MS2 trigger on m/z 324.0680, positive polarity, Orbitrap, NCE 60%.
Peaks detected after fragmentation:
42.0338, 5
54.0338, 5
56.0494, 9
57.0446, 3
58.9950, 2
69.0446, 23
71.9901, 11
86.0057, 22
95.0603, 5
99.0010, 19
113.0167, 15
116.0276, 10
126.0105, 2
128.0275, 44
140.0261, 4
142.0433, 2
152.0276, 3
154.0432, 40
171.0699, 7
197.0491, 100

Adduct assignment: [M+H]+. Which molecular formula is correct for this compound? C13H14ClN5OS. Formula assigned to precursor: C13H15ClN5OS+. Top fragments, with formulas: 197.0491 C7H9N4OS+, 154.0432 C6H8N3S+, 128.0275 C4H6N3S+, 99.0010 C3H3N2S+, 69.0446 C3H5N2+. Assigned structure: Cc1nnc(N2CC(NC(=O)Nc3cccc(Cl)c3)C2)s1.
